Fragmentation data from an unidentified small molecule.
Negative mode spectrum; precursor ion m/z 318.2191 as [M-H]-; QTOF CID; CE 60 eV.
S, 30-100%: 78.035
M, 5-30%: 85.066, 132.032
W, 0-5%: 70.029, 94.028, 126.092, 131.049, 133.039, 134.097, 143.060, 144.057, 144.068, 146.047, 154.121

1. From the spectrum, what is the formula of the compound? C18H29N3O2
2. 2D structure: C(=O)(NC(CC)c1ccncc1)N1CCCC1(CO)CC(C)C
